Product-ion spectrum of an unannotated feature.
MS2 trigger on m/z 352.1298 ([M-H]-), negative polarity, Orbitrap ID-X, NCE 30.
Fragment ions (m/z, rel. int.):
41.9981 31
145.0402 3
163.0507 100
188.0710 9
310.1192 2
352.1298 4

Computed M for [M-H]-: 352.1298 + 1.0073 = 353.1371
Only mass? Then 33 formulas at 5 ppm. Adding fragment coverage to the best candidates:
C14H20ClN7O2 +1.1 ppm, 100%
C19H19N3O4 -1.4 ppm, 100%
C13H20N7O3P +1.6 ppm, 100%
C12H16FN9O3 +3.0 ppm, 100%
Candidate C19H19N3O4 preferred (-1.4 ppm, RDBE 12); candidates such as C14H20ClN7O2 achieve the same coverage only with more heteroatom kinds.
Reading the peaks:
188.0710 C11H10NO2-, loss of C8H8N2O2
163.0507 C8H7N2O2-, loss of C11H11NO2
41.9981 CNO-, loss of C18H18N2O3; cyanate
Pieces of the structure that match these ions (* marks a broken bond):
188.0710 *C1CC(=O)N(c2cccc(OC)c2)C1
163.0507 *NC(=O)c1cccc(C(N)=O)c1
With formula C19H19N3O4, the structure that explains the spectrum is COc1cccc(N2CC(NC(=O)c3cccc(C(N)=O)c3)CC2=O)c1.
